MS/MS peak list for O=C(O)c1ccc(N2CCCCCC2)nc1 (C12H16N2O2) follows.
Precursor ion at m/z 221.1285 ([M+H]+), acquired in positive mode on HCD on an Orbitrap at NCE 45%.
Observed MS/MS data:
        m/z intensidade
     55.054          58
     83.085           2
    121.040           5
    133.040           5
    134.071           2
    139.050          29
    151.050         100
    162.066           2
    165.066           3
    203.093           8
    219.113          10
    221.128          49
